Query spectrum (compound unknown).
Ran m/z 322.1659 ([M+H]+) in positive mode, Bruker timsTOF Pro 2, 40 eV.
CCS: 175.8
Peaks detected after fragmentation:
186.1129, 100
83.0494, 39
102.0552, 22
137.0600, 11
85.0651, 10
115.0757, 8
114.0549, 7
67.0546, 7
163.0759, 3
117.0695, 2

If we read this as [M+H]+, the neutral should be 322.1659 - 1.0073 = 321.1586 Da.
25 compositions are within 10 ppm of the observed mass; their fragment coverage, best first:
C17H23NO5 +3.1 ppm, 99%
C10H23N7O3S +1.0 ppm, 97%
C11H24N5O4P +6.3 ppm, 97%
Scoring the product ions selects C17H23NO5 (mass error +3.1 ppm, RDBE 7).
Consistent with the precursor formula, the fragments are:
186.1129 C9H16NO3+, loss of C8H8O2
163.0759 C10H11O2+, loss of C7H13NO3
137.0600 C8H9O2+, loss of C9H15NO3
115.0757 C6H11O2+, loss of C11H13NO3
114.0549 C5H8NO2+, loss of C12H16O3
102.0552 C4H8NO2+, loss of C13H16O3
85.0651 C5H9O+, loss of C12H15NO4
83.0494 C5H7O+, loss of C12H17NO4
67.0546 C5H7+, loss of C12H17NO5
Rough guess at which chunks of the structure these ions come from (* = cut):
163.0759 *CCOc1cc(OC)ccc1C*
115.0757 *COCC1CCOC1
85.0651 *CC1CCOC1
83.0494 *CC1CCOC1
ID: COc1ccc2c(c1)OCCN(C(=O)COCC1CCOC1)C2  FORMULA: C17H23NO5
